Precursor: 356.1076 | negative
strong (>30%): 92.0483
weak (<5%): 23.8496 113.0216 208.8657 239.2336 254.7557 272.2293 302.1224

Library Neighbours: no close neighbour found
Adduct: [M-H]-
Formula: C18H19N3O3S
Rdbe: 11
Smiles: CC(NC(=O)c1cccs1)C(=O)NC1CCN(c2ccccc2)C1=O
Name: N-(2-oxo-1-phenylpyrrolidin-3-yl)-2-[(thiophen-2-yl)formamido]propanamide
Instrument: Bruker timsTOF Pro 2
Collision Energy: 60 eV
Ccs: 208.7
